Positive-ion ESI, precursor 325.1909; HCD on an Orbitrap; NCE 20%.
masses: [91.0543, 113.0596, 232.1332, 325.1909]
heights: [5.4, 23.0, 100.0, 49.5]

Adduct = [M+H]+
Candidate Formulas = C20H24N2O2 (-0.5 ppm), C12H28N4O4S (+1.5 ppm), C15H27F3N2S (-3.3 ppm); 13 CHNOPSFCl formulas within 5 ppm
Formula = C20H24N2O2
Fragments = 232.1332 C14H18NO2+, 113.0596 C6H9O2+, 91.0543 C7H7+
Smiles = COC(=O)C1(Nc2ccccc2)CCN(Cc2ccccc2)CC1
